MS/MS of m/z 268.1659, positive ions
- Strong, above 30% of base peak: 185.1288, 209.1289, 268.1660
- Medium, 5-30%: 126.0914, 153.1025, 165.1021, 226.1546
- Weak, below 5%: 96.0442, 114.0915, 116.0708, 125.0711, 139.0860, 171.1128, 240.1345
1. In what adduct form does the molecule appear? [M+H]+
2. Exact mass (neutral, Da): 267.1583
3. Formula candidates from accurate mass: C13H21N3O3 (+1.2 ppm), C8H22ClN7O (+4.4 ppm), C11H26NO4P (-4.9 ppm); 10 CHNOPSFCl formulas within 10 ppm
4. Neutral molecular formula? C13H21N3O3
5. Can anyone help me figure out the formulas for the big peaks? 226.1546 C11H20N3O2+; 209.1289 C11H17N2O2+; 185.1288 C9H17N2O2+; 153.1025 C8H13N2O+; 126.0914 C7H12NO+
6. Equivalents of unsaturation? 5
7. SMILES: CC(=O)NCC1CN(Cc2cc(C)no2)CCCO1
8. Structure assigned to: N-({4-[(3-methyl-1,2-oxazol-5-yl)methyl]-1,4-oxazepan-2-yl}methyl)acetamide
9. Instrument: Bruker timsTOF Pro 2
10. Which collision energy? 20 eV
11. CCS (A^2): 158.1
